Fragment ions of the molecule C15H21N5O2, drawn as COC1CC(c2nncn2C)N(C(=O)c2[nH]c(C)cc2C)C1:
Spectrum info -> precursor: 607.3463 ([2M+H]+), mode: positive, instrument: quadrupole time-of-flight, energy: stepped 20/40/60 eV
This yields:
>30%: [183.1248 [C8H15N4O+],304.1772 [C15H22N5O2+]]
5-30%: [84.0556 [C3H6N3+],100.0758 [C5H10NO+],122.0612 [C7H8NO+]]
CCS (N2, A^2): 233.2
